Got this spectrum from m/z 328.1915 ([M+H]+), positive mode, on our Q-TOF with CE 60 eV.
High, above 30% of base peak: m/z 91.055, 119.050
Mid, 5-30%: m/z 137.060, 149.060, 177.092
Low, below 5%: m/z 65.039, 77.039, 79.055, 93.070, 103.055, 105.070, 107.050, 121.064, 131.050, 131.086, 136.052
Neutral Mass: 327.1834
Formula: C20H25NO3
Rdbe: 9
Smiles: c1cccc(CNC(C)c2ccc3c(c2)OCCCO3)c1COC
